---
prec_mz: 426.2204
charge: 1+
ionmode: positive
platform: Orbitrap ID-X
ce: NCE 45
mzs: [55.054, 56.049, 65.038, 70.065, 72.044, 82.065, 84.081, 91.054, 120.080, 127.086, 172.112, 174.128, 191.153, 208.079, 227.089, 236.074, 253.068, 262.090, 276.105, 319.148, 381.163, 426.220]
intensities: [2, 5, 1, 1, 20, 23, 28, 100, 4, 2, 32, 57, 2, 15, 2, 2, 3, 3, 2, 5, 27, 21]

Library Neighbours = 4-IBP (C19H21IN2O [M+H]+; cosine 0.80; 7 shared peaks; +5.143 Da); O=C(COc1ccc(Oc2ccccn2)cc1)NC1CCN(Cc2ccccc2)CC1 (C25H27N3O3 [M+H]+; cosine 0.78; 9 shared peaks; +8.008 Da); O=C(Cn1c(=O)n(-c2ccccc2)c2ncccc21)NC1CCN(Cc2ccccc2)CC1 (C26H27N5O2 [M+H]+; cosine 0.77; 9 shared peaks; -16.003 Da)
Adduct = [M+H]+
Candidate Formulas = C24H31N3O2S (-1.4 ppm), C17H31N9S2 (-3.0 ppm), C11H30F3N9O3S (-3.1 ppm), C20H34ClF2NO4 (-3.1 ppm); 49 CHNOPSFCl formulas within 5 ppm
Formula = C24H31N3O2S
Fragments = 174.128 C12H16N+; 172.112 C12H14N+; 91.054 C7H7+
Diagnostic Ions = 91.054 = benzyl/tropylium, 84.081 = tetrahydropyridinium (piperidine type)
Smiles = CN(C)C(=O)c1cc2c(s1)CCC(C(=O)NC1CCN(Cc3ccccc3)CC1)C2
Name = N5-(1-BENZYLPIPERIDIN-4-YL)-N2,N2-DIMETHYL-4,5,6,7-TETRAHYDRO-1-BENZOTHIOPHENE-2,5-DICARBOXAMIDE
